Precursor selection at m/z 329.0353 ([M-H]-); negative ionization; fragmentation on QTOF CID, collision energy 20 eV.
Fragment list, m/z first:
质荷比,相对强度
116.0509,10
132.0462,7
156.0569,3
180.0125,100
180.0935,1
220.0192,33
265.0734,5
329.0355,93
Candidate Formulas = C14H7F5N2O2 (-0.6 ppm), C14H10N4O4S (+0.9 ppm), C10H18O8S2 (-5.3 ppm), C10H12F2O10 (+8.3 ppm), C16H14ClF3S (-9.4 ppm); 102 CHNOPSFCl formulas within 10 ppm
Formula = C14H10N4O4S
Fragments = 220.0192 C9H6N3O2S-; 180.0125 C8H6NO2S-; 116.0509 C8H6N-
Smiles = Cc1cc(C#N)ccc1S(=O)(=O)Nc1nnc(-c2ccco2)o1
